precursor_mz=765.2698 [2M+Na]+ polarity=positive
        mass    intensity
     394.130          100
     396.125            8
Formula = C20H22ClN3O2
Instrument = Bruker timsTOF Pro 2
Collision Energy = 20 eV
Ccs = 258.1
